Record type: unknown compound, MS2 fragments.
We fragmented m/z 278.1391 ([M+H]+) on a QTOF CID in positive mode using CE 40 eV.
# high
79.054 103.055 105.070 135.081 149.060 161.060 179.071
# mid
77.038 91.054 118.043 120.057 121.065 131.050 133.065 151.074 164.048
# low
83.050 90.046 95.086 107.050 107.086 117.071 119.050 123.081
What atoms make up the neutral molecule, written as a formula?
C15H19NO4
Does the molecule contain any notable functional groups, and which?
carboxylic acid, amide, methoxy, benzene ring
Candidate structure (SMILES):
COc1cc(C(=O)O)ccc1CCNC(=O)C1CCC1
